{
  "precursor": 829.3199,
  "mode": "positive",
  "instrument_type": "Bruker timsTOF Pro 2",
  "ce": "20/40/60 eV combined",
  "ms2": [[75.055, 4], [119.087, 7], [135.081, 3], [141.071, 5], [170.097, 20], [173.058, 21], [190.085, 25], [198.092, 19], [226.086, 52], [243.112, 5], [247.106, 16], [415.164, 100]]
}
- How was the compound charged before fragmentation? [2M+H]+
- What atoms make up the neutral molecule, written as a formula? C23H21F3N2O2
- What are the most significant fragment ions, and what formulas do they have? 247.106 C11H14F3N2O+, 226.086 C14H12NO2+, 198.092 C13H12NO+
- How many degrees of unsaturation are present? 13
- Structure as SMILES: CC(NC(=O)CNC(=O)Cc1cccc2ccccc12)c1cccc(C(F)(F)F)c1
- Can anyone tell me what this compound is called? 2-[2-(naphthalen-1-yl)acetamido]-N-{1-[3-(trifluoromethyl)phenyl]ethyl}acetamide
